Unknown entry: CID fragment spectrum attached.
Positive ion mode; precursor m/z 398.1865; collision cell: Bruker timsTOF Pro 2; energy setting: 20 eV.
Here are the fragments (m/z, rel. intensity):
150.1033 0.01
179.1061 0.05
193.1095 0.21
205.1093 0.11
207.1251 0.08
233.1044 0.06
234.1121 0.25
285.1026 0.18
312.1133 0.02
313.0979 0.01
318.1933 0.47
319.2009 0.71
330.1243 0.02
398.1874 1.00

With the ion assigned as [M+H]+, the free molecule has mass 398.1865 - 1.0073 = 397.1792.
Accurate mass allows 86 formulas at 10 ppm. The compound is C17H27N5O4S (+2.1 ppm, 7 rings plus double bonds).
Interpretation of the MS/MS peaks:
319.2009 C16H25N5O2+, loss of CH3O2S
318.1933 C16H24N5O2+, loss of CH4O2S
285.1026 C11H17N4O3S+, loss of C6H11NO
233.1044 C11H13N4O2+, loss of C6H15NO2S
207.1251 C10H15N4O+, loss of C7H13NO3S
205.1093 C10H13N4O+, loss of C7H15NO3S
193.1095 C9H13N4O+, loss of C8H15NO3S
Q: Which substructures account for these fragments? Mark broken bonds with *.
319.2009 *N(CC(=O)NC1CCCC1)C1CCCN(c2ccnn2C)C1=O
318.1933 *N(CC(=O)NC1CCCC1)C1CCCN(c2ccnn2C)C1=O
285.1026 *CN(C1CCCN(c2ccnn2C)C1=O)S(C)(=O)=O
233.1044 *C(=O)CN(*)C1CCCN(c2ccnn2C)C1=O
We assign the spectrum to N-cyclopentyl-2-{N-[1-(1-methyl-1H-pyrazol-5-yl)-2-oxopiperidin-3-yl]methanesulfonamido}acetamide, formula C17H27N5O4S, SMILES Cn1nccc1N1CCCC(N(CC(=O)NC2CCCC2)S(C)(=O)=O)C1=O.
